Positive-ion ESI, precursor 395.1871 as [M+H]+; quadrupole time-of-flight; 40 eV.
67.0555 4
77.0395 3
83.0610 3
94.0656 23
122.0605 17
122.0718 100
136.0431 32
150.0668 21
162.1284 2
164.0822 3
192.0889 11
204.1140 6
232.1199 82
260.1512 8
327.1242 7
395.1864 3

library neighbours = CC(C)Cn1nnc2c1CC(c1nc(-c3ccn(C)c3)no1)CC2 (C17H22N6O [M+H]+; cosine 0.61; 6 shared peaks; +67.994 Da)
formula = C17H26N6O3S
fragments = 327.1242 C12H19N6O3S+; 260.1512 C13H18N5O+; 232.1199 C11H14N5O+; 192.0889 C8H10N5O+; 150.0668 C7H8N3O+; 136.0431 C4H10NO2S+; 122.0718 C6H8N3+; 122.0605 C7H8NO+
smiles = CC(C)(NS(C)(=O)=O)c1noc(C2CCc3nnn(C4CCCC4)c3C2)n1
